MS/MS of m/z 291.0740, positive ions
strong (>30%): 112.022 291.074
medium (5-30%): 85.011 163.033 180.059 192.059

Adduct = [M+H]+
Neutral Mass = 290.0660
Formula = C13H14N4S2
Groups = thiophene; thiazole; pyrimidine
Smiles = Cc1sc2ncnc(NCCc3cscn3)c2c1C
Instrument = Bruker timsTOF Pro 2
Collision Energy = stepped 20/40/60 eV
Ccs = 163.7
